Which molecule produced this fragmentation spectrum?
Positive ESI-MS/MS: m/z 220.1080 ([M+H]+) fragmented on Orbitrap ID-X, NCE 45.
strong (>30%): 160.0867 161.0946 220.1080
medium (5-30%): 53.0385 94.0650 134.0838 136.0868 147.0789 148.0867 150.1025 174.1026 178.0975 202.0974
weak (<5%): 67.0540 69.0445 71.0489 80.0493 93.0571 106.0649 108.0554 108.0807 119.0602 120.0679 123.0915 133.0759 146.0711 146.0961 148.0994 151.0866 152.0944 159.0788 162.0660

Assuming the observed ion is [M+H]+, M is 220.1080 - 1.0073 = 219.1007 Da.
Only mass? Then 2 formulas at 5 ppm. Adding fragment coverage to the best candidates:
C11H13N3O2 -0.2 ppm, 100%
C6H14ClN7 +3.7 ppm, 11%
Alternative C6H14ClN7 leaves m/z 160.0867 unexplained; C11H13N3O2 annotates it as C9H10N3+.
Most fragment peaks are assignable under C11H13N3O2, so it is kept (-0.2 ppm, RDBE 7).
Sub-formulas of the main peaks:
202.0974 C11H12N3O+, loss of water (H2O)
178.0975 C9H12N3O+, loss of C2H2O
174.1026 C10H12N3+, loss of formic acid (or H2O + CO) (CH2O2)
161.0946 C9H11N3+, loss of C2H3O2
160.0867 C9H10N3+, loss of acetic acid (C2H4O2)
148.0867 C8H10N3+, loss of C3H4O2
147.0789 C8H9N3+, loss of C3H5O2
Substructure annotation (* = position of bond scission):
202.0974 *C(=O)CCc1c(C)nc2ccnn2c1C
174.1026 *CCc1c(C)nc2ccnn2c1C
161.0946 *Cc1c(C)nc2ccnn2c1C
160.0867 *Cc1c(C)nc2ccnn2c1C
Correct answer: Cc1nc2ccnn2c(C)c1CCC(=O)O with formula C11H13N3O2
